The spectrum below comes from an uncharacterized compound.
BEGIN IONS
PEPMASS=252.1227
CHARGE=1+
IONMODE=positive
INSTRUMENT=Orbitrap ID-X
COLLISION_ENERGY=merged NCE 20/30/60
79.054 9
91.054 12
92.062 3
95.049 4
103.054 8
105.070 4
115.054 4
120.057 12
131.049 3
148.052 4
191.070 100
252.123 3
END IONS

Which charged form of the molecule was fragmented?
[M+H]+
What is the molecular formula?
C13H17NO4
Identify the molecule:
Alibendol
Can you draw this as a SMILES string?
C=CCc1cc(OC)c(O)c(C(=O)NCCO)c1
